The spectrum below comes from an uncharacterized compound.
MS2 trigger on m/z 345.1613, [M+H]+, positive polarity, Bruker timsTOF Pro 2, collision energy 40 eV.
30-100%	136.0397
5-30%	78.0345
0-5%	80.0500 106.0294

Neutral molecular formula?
C19H21FN2O3
What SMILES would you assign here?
COc1ncccc1C(=O)N1CCC(O)(Cc2cccc(F)c2)CC1
